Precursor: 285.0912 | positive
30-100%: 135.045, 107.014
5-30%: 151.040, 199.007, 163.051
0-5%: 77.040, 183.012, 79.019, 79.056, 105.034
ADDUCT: [M+H]+
NEUTRAL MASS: 284.0831
CANDIDATE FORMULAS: C12H16N2O4S (+3.0 ppm), C18H11F3 (+9.3 ppm), C11H19F2O2PS (+9.8 ppm); 41 CHNOPSFCl formulas within 10 ppm
FORMULA: C12H16N2O4S
FRAGMENTS: 199.007 C8H7O4S+; 135.045 C8H7O2+; 107.014 C6H3O2+
RDBE: 6
SMILES: C1C(N)CCN1S(=O)(=O)c1ccc2c(c1)OCCO2
INSTRUMENT: Bruker timsTOF Pro 2
COLLISION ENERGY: 40 eV
CCS: 167.4
